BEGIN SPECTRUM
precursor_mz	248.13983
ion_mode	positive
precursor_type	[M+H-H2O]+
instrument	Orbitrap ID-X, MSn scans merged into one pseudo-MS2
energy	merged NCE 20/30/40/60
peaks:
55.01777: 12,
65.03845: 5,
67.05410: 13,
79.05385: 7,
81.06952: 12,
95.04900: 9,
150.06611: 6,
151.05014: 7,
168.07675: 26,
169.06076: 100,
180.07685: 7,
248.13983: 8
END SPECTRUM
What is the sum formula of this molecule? C13H19N3O3
Putative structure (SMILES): Cc1n[nH]c(=O)c(C(=O)NCC2CCCC2O)c1C
